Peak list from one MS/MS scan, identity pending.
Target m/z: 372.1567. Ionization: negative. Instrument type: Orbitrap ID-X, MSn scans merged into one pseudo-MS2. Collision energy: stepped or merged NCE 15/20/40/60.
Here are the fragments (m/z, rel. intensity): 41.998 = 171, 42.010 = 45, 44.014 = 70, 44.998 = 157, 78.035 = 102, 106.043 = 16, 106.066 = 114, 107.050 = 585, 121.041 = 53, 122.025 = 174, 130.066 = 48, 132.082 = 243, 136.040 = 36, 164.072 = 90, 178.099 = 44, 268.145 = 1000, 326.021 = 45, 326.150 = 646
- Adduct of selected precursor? [M+HCOO]-
- Empirical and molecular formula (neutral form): C18H21N3O3
- Translate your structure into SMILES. Cc1ccc(OCC(=O)NCCCNC(=O)c2cccnc2)cc1
